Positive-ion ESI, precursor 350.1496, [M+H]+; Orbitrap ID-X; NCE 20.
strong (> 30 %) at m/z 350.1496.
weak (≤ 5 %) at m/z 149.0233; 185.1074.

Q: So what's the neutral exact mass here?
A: 349.1426
Q: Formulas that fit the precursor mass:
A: C20H19N3O3 (-0.9 ppm), C20H22ClF2N (+4.1 ppm), C13H24FN5OS2 (+4.8 ppm); 29 CHNOPSFCl formulas within 5 ppm
Q: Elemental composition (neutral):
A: C20H19N3O3
Q: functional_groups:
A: amide; benzene ring; pyrazole
Q: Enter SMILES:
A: Cn1nccc1-c1ccc(CCNC(=O)c2ccc3c(c2)OCO3)cc1
Q: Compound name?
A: N-{2-[4-(1-methyl-1H-pyrazol-5-yl)phenyl]ethyl}-2H-1,3-benzodioxole-5-carboxamide
